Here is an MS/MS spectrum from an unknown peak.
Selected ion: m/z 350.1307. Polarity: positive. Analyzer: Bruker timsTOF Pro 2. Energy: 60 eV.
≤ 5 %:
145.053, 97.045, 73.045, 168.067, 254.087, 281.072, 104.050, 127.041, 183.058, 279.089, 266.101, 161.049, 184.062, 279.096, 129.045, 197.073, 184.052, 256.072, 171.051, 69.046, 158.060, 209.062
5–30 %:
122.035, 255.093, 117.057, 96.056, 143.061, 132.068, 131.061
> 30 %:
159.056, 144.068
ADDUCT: [M+H]+
FRAGMENTS: 255.093 C15H12FN2O+, 159.056 C9H7N2O+, 144.068 C9H8N2+, 132.068 C8H8N2+, 117.057 C8H7N+
FORMULA: C20H16FN3O2
SMILES: N#CCCCC(=O)Nc1ccc(Oc2ccc(F)cc2)c2ccncc12
